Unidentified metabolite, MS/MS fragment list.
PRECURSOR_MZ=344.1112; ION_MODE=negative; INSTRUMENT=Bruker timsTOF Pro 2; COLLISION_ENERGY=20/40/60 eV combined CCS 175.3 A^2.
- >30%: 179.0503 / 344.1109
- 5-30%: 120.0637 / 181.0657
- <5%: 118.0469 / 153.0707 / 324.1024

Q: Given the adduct [M-H]-, what is the neutral mass? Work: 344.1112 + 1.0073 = 345.1185 Da.
Formula: C19H17F2NO3, +2.4 ppm, RDBE 11 (one of 67 candidates at 10 ppm).
Proposed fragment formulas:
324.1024 C19H15FNO3-, loss of hydrogen fluoride (FH)
181.0657 C13H9O-, loss of C6H7F2NO2
179.0503 C13H7O-, loss of C6H9F2NO2
153.0707 C12H9-, loss of C7H7F2NO3
120.0637 C5H8F2N-, loss of C14H8O3
Answer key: 2'-(3,3-difluoropiperidine-1-carbonyl)-[1,1'-biphenyl]-2-carboxylic acid (C19H17F2NO3); SMILES c1ccc(C(=O)N2CCCC(F)(F)C2)c(-c2ccccc2C(=O)O)c1
